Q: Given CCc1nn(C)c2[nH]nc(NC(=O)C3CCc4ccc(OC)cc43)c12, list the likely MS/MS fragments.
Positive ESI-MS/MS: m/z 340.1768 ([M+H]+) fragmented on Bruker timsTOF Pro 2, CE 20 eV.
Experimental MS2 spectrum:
BEGIN PEAKS
x 147.081; i 65; id C10H11O+
x 149.083; i 18; id C7H9N4+
x 166.110; i 4; id C7H12N5+
x 176.093; i 12; id C8H10N5+
x 191.095; i 3
x 192.102; i 77; id C11H14NO2+
x 322.167; i 4; id C18H20N5O+
x 340.177; i 100; id C18H22N5O2+
END PEAKS
